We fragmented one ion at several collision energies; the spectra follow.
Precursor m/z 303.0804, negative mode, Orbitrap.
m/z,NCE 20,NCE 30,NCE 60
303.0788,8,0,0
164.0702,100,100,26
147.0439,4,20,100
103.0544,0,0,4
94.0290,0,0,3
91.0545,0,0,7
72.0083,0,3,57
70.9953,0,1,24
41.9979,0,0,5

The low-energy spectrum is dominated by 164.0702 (C9H10NO2-), the high-energy spectrum by 147.0439 (C9H7O2-).
Name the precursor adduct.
[M-H]-
Exercise: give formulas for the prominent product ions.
164.0702 C9H10NO2-; 147.0439 C9H7O2-; 72.0083 C2H2NO2-
Top-ranked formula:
C15H16N2O3S
Compound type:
Organic acids and derivatives > Carboxylic acids and derivatives > Amino acids, peptides, and analogues
Identify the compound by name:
EiM08-15093
Proposed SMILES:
Cc1nc(CC(=O)NC(Cc2ccccc2)C(=O)O)cs1
